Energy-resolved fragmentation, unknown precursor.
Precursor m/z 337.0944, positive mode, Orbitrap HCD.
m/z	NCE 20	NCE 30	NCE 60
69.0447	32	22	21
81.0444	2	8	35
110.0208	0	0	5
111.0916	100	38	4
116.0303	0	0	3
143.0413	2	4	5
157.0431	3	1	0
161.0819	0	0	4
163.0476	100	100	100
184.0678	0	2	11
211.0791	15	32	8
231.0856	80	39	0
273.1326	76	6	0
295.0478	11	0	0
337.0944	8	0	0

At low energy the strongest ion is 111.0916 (C6H11N2+), but at high energy 163.0476 (C6H6F3N2+) outgrows it.
{"adduct": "[M+H]+", "fragments": "295.0478 C9H10F3N4O2S+, 163.0476 C6H6F3N2+, 111.0916 C6H11N2+, 81.0444 C4H5N2+, 69.0447 C3H5N2+", "formula": "C12H15F3N4O2S", "smiles": "CC(C)n1ccnc1S(=O)(=O)Cc1cc(C(F)(F)F)nn1C"}
